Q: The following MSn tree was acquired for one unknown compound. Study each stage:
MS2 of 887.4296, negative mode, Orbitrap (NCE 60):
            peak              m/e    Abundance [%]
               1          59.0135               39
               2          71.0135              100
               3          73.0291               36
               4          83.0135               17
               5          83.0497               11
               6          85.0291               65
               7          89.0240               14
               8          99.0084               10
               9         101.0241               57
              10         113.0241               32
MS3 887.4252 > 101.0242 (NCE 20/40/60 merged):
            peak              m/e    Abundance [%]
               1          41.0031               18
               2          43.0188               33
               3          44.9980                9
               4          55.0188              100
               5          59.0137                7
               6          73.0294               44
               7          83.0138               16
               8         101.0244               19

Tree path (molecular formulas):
C43H67O19- -(C39H62O16)-> C4H5O3-
Question: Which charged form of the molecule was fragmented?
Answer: [M+HCOO]-
Question: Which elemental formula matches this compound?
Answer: C42H66O17
Question: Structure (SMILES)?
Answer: COC1CC(OC2CCC3(C)C(CCC4C3CCC3(C)C(C5=CC(=O)OC5)CCC43O)C2)OC(C)C1OC1OC(COC2OC(CO)C(O)C(O)C2O)C(O)C(O)C1O
Question: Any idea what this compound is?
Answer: Echujin
Question: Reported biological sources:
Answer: Nerium oleander
